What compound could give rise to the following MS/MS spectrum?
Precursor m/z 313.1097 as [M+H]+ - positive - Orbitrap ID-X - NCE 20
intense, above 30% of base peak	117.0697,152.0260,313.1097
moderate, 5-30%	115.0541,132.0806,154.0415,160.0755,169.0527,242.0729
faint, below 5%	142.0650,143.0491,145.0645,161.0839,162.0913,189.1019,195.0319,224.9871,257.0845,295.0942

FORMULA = C18H17ClN2O
SMILES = CC(=NNC(=O)C1CC1c1ccccc1)c1ccccc1Cl
